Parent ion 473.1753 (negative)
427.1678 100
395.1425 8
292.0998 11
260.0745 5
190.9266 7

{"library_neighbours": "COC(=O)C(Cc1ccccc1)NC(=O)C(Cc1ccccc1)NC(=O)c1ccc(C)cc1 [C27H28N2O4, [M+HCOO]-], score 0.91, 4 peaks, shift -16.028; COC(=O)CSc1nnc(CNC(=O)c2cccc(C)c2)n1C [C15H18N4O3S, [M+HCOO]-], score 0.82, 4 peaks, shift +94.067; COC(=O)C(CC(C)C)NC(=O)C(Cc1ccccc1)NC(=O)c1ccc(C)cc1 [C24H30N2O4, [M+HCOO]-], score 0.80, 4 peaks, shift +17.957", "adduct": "[M+HCOO]-", "neutral_mass": "428.1770", "formula": "C23H28N2O4S", "fragments": "427.1678 C23H27N2O4S-, 395.1425 C22H23N2O3S-, 260.0745 C14H14NO2S-", "rdbe": "11", "groups": "ester, amide, methoxy, thioether, benzene ring", "smiles": "COC(=O)C(CCSC)NC(=O)C(Cc1ccccc1)NC(=O)c1ccc(C)cc1", "instrument": "Orbitrap ID-X", "collision_energy": "NCE 15"}
